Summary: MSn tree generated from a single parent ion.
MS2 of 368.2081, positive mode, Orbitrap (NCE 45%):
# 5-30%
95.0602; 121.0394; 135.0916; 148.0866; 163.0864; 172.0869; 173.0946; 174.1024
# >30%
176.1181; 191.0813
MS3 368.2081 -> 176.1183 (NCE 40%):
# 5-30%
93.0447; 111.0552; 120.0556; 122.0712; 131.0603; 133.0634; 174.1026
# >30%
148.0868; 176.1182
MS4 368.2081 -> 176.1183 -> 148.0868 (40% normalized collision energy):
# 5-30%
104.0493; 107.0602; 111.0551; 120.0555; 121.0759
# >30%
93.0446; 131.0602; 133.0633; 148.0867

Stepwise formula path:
C20H26N5O2+ -(C10H12N2O2)-> C10H14N3+ -(C2H4)-> C8H10N3+
{"adduct": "[M+H]+", "formula": "C20H25N5O2", "smiles": "CC(C)C(=O)Nc1cc(C(=O)Nc2cccnc2N2CCCCC2)ccn1"}
